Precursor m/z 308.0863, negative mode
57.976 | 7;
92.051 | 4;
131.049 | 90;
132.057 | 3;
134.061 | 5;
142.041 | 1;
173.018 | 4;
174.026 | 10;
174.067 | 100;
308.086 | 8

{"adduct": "[M-H]-", "formula": "C17H15N3OS", "fragments": "174.026 C9H6N2S-, 173.018 C9H5N2S-, 134.061 C8H8NO-", "smiles": "CC(=O)Nc1ccc(Nc2nc(-c3ccccc3)cs2)cc1", "instrument": "Orbitrap ID-X, MSn scans merged into one pseudo-MS2", "collision_energy": "merged NCE 20/40/45/60"}
